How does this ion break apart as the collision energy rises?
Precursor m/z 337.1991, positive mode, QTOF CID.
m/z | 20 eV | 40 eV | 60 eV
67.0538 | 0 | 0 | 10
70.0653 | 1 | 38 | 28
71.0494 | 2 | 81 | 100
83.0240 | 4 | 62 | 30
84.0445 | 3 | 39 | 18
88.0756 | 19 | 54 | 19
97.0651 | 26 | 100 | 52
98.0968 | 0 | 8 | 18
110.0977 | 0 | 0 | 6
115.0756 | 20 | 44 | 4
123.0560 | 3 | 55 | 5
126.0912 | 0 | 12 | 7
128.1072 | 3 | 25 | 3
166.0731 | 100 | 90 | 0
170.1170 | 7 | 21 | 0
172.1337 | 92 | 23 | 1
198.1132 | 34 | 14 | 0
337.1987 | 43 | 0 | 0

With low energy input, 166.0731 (C6H8N5O+) is the prominent product ion; with high energy input, 71.0494 (C4H7O+) is.
{"adduct": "[M+H]+", "fragments": "198.1132 C10H16NO3+, 172.1337 C9H18NO2+, 170.1170 C9H16NO2+, 166.0731 C6H8N5O+, 128.1072 C7H14NO+, 126.0912 C7H12NO+, 123.0560 C6H7N2O+, 115.0756 C6H11O2+", "formula": "C15H24N6O3", "smiles": "C1(C)CN(C(=O)NCc2nnnn2C2CC2)CC2(CCOC2C)O1"}
